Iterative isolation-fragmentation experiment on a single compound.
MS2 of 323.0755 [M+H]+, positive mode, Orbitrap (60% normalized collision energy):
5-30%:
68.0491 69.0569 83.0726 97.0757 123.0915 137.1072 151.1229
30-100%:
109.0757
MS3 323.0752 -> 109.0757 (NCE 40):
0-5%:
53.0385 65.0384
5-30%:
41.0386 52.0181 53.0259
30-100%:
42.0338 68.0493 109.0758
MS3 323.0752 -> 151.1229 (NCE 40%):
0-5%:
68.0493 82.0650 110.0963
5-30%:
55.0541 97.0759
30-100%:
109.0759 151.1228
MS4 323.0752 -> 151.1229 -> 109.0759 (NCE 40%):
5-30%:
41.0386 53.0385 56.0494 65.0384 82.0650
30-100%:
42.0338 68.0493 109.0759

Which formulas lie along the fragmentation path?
C15H20BrN2O+ -(C9H11BrO)-> C6H9N2+
C15H20BrN2O+ -(C6H5BrO)-> C9H15N2+ -(C3H6)-> C6H9N2+
What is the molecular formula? C15H19BrN2O. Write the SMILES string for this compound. n1[nH]c(C)c(CCCCOc2ccc(Br)cc2)c1C.
